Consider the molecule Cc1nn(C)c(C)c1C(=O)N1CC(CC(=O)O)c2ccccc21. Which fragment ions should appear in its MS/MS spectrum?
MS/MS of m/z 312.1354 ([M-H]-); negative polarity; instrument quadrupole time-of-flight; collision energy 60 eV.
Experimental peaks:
#m/z (Th)	relative abundance	label
94.0538	9	C5H6N2-
107.0627	14	C6H7N2-
109.0774	32	C6H9N2-
116.0507	26	C8H6N-
130.0669	100	C9H8N-
132.0823	8	C9H10N-
209.0711	6	C13H9N2O-
Ion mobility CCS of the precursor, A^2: 178.0
